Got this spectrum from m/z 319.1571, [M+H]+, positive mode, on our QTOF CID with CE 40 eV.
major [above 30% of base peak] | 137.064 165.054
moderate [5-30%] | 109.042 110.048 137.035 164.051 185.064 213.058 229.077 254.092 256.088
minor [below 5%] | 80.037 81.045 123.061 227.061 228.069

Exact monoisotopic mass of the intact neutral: 318.1492. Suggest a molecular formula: C16H19FN4O2. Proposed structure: COc1ccc(C(=O)NCc2ccc(CN(C)C)c(F)c2)nn1.
